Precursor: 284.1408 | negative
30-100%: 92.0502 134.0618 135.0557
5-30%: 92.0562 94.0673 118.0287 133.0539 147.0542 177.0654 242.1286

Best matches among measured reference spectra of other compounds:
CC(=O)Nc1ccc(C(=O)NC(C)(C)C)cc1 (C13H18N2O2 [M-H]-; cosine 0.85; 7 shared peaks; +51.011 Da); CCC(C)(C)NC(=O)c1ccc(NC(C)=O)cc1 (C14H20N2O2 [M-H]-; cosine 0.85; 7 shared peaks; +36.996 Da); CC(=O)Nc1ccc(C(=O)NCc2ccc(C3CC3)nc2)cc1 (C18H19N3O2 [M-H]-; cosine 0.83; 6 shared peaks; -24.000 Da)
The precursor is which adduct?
[M-H]-
Which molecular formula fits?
C16H19N3O2
Any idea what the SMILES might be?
CC(=O)Nc1cccc(C(=O)NCc2ccc(C)n2C)c1
Putative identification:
N-[(1,5-dimethyl-1H-pyrrol-2-yl)methyl]-3-acetamidobenzamide
Instrument:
Bruker timsTOF Pro 2
Collision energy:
40 eV
Collision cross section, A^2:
172.3
